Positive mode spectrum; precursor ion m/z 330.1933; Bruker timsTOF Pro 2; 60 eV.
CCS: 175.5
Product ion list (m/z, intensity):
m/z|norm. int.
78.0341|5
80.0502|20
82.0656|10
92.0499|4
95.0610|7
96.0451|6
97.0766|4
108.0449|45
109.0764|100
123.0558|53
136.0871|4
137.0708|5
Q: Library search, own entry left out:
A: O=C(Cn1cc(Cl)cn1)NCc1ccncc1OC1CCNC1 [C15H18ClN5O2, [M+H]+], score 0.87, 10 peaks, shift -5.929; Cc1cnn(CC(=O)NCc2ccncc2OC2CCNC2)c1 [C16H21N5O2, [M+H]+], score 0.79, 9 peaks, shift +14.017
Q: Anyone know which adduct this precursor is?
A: [M+H]+
Q: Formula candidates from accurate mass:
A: C14H24FN5O3 (-0.9 ppm), C17H23N5O2 (+2.6 ppm), C14H27ClF3N3 (+4.4 ppm), C16H27NO6 (+6.6 ppm); 26 CHNOPSFCl formulas within 10 ppm
Q: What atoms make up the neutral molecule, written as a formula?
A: C17H23N5O2
Q: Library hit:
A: 2-(3,5-dimethyl-1H-pyrazol-1-yl)-N-({3-[(3S)-pyrrolidin-3-yloxy]pyridin-4-yl}methyl)acetamide
Q: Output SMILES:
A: Cc1cc(C)n(CC(=O)NCc2ccncc2OC2CCNC2)n1
